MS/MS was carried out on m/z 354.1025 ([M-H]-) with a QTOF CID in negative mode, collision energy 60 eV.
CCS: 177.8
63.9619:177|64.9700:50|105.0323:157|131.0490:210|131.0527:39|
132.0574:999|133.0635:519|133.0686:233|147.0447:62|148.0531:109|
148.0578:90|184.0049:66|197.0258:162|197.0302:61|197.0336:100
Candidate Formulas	C9H19ClFN9OS (-2.3 ppm), C16H21NO6S (+2.3 ppm), C11H23Cl2N7S (-4.2 ppm), C14H16ClF2N7 (-7.3 ppm); 85 CHNOPSFCl formulas within 10 ppm
Formula	C16H21NO6S
Fragments	133.0635 C9H9O-, 132.0574 C9H8O-, 131.0490 C9H7O-, 105.0323 C7H5O-, 63.9619 O2S-
Groups	carboxylic acid; methoxy; sulfonamide; benzene ring; pyrrolidine
Smiles	COCC1(C(=O)O)CCCN1S(=O)(=O)c1ccc2c(c1)CCCO2
Name	1-(3,4-dihydro-2H-1-benzopyran-6-sulfonyl)-2-(methoxymethyl)pyrrolidine-2-carboxylic acid
